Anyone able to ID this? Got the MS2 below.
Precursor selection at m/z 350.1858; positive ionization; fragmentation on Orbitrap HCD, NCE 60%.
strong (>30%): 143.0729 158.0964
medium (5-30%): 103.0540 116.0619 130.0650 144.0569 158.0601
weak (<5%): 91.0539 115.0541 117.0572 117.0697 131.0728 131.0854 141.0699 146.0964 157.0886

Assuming [M+H]+, what neutral mass results? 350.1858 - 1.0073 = 349.1785 Da.
5 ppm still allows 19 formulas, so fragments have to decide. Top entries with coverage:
C16H24ClN7 +1.0 ppm, 95%
C21H23N3O2 -1.4 ppm, 100%
C14H20FN9O +3.0 ppm, 100%
C18H24FN3O3 -4.7 ppm, 100%
Parsimony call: C21H23N3O2 (-1.4 ppm, RDBE 12) beats C14H20FN9O, which covers the fragments equally but needs more heteroatom kinds.
Here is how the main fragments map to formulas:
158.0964 C11H12N+, loss of C10H12N2O2
158.0601 C10H8NO+, loss of C11H16N2O
146.0964 C10H12N+, loss of C11H12N2O2
144.0569 C10H8O+, loss of C11H16N3O
143.0729 C10H9N+, loss of C11H15N2O2
130.0650 C9H8N+, loss of C12H16N2O2; indolylmethyl (quinolinium)
116.0619 C9H8+, loss of C12H16N3O2
115.0541 C9H7+, loss of C12H17N3O2
103.0540 C8H7+, loss of C13H17N3O2
Substructure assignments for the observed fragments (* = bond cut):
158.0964 *CCc1c(C)[nH]c2ccccc12
146.0964 *Cc1c(C)[nH]c2ccccc12
144.0569 *Cc1ccc(C=CC(*)=O)cc1
143.0729 *Cc1c(C)[nH]c2ccccc12
Solution: Panobinostat (C21H23N3O2), SMILES Cc1[nH]c2ccccc2c1CCNCc1ccc(C=CC(=O)NO)cc1.
